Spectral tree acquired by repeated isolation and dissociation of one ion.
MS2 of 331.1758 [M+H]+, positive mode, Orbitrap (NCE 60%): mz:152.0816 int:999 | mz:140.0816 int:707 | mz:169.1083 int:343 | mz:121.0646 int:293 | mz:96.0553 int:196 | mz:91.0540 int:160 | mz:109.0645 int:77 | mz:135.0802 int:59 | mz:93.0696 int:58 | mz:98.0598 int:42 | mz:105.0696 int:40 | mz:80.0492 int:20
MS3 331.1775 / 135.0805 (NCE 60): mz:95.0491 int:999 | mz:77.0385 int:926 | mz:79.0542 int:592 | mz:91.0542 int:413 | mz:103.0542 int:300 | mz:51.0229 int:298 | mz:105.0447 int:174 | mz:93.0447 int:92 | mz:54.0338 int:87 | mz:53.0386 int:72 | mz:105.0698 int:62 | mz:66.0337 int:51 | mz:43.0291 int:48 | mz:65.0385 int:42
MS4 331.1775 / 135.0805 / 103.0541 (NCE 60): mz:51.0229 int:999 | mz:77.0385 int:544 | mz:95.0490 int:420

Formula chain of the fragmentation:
C17H23N4O3+, minus C8H12N4O2 gives C9H11O+, minus CH4O gives C8H7+
FORMULA: C17H22N4O3
SMILES: c1(CCC(=O)NCc2nnc3n2CCOCC3)ccccc1OC
